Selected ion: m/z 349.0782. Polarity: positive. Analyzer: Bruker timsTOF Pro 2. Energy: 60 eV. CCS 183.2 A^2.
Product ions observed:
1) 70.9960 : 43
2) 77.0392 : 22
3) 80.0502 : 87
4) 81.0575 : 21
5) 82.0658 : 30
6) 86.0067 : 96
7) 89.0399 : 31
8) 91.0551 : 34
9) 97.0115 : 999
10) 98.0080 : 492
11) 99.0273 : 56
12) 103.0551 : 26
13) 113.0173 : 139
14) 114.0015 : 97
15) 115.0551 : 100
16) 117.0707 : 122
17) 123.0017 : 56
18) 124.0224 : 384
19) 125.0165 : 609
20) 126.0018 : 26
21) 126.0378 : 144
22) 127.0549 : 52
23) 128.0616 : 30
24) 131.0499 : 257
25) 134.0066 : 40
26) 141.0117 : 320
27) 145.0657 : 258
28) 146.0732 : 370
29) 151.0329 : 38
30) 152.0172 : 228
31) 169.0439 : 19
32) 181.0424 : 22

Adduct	[M+H]+
Formula	C17H17ClN2O2S
Smiles	O=C(NC1CCCOc2cc(Cl)ccc21)c1scnc1C1CC1
Name	N-(8-chloro-2,3,4,5-tetrahydro-1-benzoxepin-5-yl)-4-cyclopropyl-1,3-thiazole-5-carboxamide
